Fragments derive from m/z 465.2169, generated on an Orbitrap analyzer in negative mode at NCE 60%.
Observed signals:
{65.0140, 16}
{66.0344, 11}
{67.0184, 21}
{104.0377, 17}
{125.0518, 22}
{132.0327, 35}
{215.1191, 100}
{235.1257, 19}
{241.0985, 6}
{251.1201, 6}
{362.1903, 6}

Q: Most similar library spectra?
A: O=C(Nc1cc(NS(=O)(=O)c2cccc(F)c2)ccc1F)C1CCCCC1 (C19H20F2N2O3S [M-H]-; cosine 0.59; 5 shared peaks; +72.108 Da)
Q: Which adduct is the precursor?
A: [M-H]-
Q: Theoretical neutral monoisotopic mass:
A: 466.2241
Q: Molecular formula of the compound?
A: C23H27FN8O2
Q: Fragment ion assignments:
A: 251.1201 C13H16FN2O2-, 241.0985 C14H13N2O2-, 235.1257 C13H16FN2O-, 215.1191 C13H15N2O-, 125.0518 C6H6FN2-, 67.0184 C4H3O-, 66.0344 C4H4N-
Q: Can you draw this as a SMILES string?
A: O=C(Nc1ccc(F)c(NC(=O)C2CCCCC2)c1)C1CCN(c2ccc3nnnn3n2)CC1
